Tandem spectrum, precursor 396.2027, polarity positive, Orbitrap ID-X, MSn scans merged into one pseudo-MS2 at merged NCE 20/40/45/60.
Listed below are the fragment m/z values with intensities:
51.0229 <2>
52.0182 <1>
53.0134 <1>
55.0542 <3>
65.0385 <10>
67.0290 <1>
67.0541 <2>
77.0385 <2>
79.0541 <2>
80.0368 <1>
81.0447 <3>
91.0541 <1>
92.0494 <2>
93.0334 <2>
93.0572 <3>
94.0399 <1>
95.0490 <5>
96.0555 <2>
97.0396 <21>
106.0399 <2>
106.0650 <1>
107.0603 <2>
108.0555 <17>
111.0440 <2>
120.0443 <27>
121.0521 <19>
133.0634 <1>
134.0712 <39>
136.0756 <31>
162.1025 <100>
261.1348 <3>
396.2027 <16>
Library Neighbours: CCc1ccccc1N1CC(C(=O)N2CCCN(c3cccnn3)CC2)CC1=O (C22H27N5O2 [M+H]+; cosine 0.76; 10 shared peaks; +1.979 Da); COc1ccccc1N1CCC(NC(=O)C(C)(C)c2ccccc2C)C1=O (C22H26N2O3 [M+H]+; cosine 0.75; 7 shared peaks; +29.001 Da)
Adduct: [M+H]+
Neutral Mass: 395.1957
Formula: C21H25N5O3
Fragments: 162.1025 C9H12N3+; 136.0756 C8H10NO+; 134.0712 C7H8N3+; 120.0443 C7H6NO+; 97.0396 C4H5N2O+
Groups: amide, lactam, methoxy, benzene ring, piperidine, pyrimidine
Smiles: COc1ccccc1N1CC(C(=O)NC2CCCN(c3ncccn3)C2)CC1=O
